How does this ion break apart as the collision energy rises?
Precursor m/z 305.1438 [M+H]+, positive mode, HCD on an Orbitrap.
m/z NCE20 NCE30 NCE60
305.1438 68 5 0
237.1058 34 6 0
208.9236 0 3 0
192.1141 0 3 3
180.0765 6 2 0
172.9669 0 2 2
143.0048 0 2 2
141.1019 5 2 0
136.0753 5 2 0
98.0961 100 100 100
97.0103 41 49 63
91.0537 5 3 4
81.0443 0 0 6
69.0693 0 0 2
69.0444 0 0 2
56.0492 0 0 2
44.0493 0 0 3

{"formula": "C15H20N4OS", "smiles": "O=C(NCc1cccs1)N1CCC(Cn2ccnc2)CC1"}
